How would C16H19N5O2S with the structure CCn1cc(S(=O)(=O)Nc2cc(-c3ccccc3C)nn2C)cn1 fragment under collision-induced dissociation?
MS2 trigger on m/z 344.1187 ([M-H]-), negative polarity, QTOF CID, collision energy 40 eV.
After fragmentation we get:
picco 95.062: 48 C5H7N2- | picco 129.985: 16 | picco 159.024: 39 C5H7N2O2S-
picco 185.096: 43 | picco 208.087: 9 | picco 287.061: 29 C13H11N4O2S-
picco 316.088: 22 C14H14N5O2S- | picco 344.121: 100 C16H18N5O2S-
